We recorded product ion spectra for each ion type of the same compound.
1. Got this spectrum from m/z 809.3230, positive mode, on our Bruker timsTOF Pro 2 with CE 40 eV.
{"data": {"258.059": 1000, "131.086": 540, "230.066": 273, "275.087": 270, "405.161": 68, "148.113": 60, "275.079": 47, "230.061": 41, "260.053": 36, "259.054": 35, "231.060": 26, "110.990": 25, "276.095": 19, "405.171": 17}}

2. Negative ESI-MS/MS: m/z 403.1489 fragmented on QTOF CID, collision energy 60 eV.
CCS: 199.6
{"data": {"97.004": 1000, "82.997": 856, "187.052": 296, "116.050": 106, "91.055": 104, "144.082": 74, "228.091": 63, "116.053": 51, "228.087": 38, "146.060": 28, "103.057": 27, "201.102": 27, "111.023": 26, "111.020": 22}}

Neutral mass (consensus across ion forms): 404.1579 from 809.3230 as [2M+H]+, 404.1562 from 403.1489 as [M-H]-
{"formula": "C24H24N2O2S", "fragments": "from the [M-H]- precursor, 187.052 C10H7N2O2-; 144.082 C10H10N-; 116.050 C8H6N-; 91.055 C7H7-; 82.997 C4H3S-", "smiles": "O=C(NC(Cc1ccccc1)C(=O)NC1CCCc2ccccc21)c1cccs1"}
